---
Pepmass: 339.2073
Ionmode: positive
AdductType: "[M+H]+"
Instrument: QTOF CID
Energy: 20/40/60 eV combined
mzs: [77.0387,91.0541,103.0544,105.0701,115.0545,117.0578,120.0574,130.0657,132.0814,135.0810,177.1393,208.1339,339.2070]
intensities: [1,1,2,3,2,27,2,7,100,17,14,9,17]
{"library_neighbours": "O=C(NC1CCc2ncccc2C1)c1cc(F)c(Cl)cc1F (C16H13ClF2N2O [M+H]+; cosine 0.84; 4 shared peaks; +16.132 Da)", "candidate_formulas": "C21H26N2O2 (+1.8 ppm), C15H28F2N2O4 (-5.0 ppm), C16H26F4N2O (+5.6 ppm), C18H30N2O2S (-8.2 ppm); 29 CHNOPSFCl formulas within 10 ppm", "formula": "C21H26N2O2", "fragments": "208.1339 C12H18NO2+; 177.1393 C11H17N2+; 135.0810 C9H11O+; 132.0814 C9H10N+; 117.0578 C8H7N+", "smiles": "CCN(C(=O)Cc1ccc(C)c(OC)c1)C1CCCc2cccnc21"}
